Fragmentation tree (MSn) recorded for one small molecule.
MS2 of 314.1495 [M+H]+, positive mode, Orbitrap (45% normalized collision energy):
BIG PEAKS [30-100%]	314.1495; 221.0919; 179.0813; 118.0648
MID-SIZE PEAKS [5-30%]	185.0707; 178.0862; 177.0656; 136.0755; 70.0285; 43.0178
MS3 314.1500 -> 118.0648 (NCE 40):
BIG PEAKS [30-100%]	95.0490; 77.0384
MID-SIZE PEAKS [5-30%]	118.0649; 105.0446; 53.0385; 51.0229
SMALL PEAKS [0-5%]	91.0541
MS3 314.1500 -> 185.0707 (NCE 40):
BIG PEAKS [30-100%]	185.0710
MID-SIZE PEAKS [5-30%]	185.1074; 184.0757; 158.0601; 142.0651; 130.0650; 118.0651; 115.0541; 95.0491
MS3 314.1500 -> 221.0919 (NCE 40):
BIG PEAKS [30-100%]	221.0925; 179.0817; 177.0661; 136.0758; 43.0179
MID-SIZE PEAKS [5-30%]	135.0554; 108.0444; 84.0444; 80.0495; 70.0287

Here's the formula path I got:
C17H20N3O3+ -(C6H11NO2)-> C11H9N2O+
C17H20N3O3+ -(C6H7N)-> C11H13N2O3+
Formula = C17H19N3O3
Smiles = CC(=O)c1c(N2CCOCC2)nc(=O)n(-c2ccccc2)c1C
